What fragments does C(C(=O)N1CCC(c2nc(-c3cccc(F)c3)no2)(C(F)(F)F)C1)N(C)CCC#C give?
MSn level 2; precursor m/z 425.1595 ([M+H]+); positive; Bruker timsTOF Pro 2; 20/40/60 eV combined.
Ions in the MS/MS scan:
Major (>30%):
81.057 96.081 425.160
Moderate (5-30%):
80.050 94.065 149.052 314.092 385.128
Minor (<5%):
77.039 79.054
